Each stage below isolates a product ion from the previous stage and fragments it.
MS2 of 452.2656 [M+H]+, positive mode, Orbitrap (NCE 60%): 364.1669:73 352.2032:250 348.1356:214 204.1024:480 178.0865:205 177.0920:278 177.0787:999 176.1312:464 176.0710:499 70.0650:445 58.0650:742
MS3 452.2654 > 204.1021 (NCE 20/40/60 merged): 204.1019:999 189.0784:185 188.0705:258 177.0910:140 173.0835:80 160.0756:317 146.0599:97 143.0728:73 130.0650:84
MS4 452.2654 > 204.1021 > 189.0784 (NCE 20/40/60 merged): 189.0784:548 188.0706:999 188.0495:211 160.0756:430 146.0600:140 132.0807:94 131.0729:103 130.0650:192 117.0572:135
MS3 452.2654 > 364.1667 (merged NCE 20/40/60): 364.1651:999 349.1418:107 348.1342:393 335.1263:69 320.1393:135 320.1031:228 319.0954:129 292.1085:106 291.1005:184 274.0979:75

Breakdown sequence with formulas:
C25H34N5O3+ -(C13H20N4O)-> C12H14NO2+ -(CH3)-> C11H11NO2+
C25H34N5O3+ -(C4H12N2)-> C21H22N3O3+
Q: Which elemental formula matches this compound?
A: C25H33N5O3
Q: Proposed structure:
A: CNC(=O)N1N=C(c2ccc(N3CCN(C)CC3)cc2)c2cc(OC)c(OC)cc2CC1C
Q: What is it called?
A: (rac)-BAY1238097
